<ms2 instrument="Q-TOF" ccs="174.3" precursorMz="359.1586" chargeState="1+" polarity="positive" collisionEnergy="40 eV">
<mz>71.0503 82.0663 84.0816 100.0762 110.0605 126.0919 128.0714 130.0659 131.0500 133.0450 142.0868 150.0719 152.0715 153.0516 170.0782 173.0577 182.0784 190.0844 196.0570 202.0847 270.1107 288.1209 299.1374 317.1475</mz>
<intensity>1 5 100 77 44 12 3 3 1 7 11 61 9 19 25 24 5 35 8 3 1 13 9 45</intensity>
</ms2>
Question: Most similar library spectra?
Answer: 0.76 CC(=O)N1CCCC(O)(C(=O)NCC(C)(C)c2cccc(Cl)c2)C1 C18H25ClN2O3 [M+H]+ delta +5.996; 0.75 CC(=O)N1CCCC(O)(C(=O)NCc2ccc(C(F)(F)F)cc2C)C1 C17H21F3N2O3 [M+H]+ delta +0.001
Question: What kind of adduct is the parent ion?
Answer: [M+H]+
Question: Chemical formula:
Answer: C17H21F3N2O3
Question: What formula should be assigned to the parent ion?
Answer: C17H22F3N2O3+
Question: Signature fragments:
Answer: 84.0816 = tetrahydropyridinium (piperidine type)
Question: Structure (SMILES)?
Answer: CC(=O)N1CCCC(O)(C(=O)NCCc2ccccc2C(F)(F)F)C1
